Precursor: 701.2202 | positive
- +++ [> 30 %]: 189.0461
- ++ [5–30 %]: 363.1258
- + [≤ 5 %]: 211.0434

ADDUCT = [2M+Na]+
NEUTRAL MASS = 339.1140
FORMULA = C16H21NO5S
GROUPS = carboxylic acid, sulfonamide, benzene ring
SMILES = CN(C1CC(C(=O)O)C1)S(=O)(=O)c1ccc2c(c1)CC(C)(C)O2
INSTRUMENT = Bruker timsTOF Pro 2
COLLISION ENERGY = 60 eV
CCS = 261.1
